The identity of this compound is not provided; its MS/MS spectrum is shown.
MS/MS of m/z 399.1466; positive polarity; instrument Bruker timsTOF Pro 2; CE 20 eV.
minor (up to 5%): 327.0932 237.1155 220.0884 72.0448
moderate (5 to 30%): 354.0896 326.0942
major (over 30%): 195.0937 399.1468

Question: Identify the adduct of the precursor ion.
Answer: [M+H]+
Question: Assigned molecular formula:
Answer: C20H19FN4O4
Question: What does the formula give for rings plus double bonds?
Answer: 13
Question: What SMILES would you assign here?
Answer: CN(C)C(=O)c1cc(NCc2noc(C3COc4ccccc4O3)n2)ccc1F
Question: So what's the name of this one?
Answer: 5-({[5-(2,3-dihydro-1,4-benzodioxin-2-yl)-1,2,4-oxadiazol-3-yl]methyl}amino)-2-fluoro-N,N-dimethylbenzamide
